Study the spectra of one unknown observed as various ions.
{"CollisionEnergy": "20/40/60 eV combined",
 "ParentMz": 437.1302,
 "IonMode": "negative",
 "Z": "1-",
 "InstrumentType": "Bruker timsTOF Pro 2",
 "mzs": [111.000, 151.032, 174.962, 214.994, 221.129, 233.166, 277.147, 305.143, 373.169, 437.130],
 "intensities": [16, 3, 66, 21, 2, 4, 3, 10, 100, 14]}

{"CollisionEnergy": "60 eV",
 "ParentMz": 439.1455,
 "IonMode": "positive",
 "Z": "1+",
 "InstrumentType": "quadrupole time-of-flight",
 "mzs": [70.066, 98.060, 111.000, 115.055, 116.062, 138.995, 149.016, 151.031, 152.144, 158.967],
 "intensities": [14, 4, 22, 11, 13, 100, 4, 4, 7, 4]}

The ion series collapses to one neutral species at 438.1375 from 437.1302 as [M-H]-; 438.1382 from 439.1455 as [M+H]+.
- Formula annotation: C21H27ClN2O4S
- Main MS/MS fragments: from the [M-H]- precursor, 233.166 C14H21N2O-, 214.994 C9H8ClO2S-, 174.962 C6H4ClO2S-, 111.000 C6H4Cl-
- Which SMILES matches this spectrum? O=C1C(NC(=O)C2(S(=O)(=O)c3ccc(Cl)cc3)CC2)CCCN1C1CCCCC1
- Compound: 1-(4-chlorobenzenesulfonyl)-N-(1-cyclohexyl-2-oxopiperidin-3-yl)cyclopropane-1-carboxamide
